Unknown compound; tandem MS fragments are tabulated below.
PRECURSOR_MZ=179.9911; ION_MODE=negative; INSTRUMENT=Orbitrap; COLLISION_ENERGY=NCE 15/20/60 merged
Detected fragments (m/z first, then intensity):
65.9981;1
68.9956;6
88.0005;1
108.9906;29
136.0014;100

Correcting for [M-H]-, the parent compound comes out at 179.9911 + 1.0073 = 180.9984 Da.
Within 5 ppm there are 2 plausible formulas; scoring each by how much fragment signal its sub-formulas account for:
C5H2F3NO3 -1.7 ppm, 100%
C8HF2NO2 +4.7 ppm, 2%
Annotation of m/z 136.0014 as C4HF3NO- requires C5H2F3NO3; C8HF2NO2 cannot supply it.
Formula C5H2F3NO3 matches the most product ion signal (-1.7 ppm, 4 rings plus double bonds).
Main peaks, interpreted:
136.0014 C4HF3NO-, loss of carbon dioxide (CO2)
68.9956 CF3-, loss of C4HNO3
Product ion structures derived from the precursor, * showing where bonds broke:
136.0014 *c1ocnc1C(F)(F)F
68.9956 *C(F)(F)F
We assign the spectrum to 4-(trifluoromethyl)-1,3-oxazole-5-carboxylic acid, formula C5H2F3NO3, SMILES C(F)(F)(F)c1ncoc1C(=O)O.
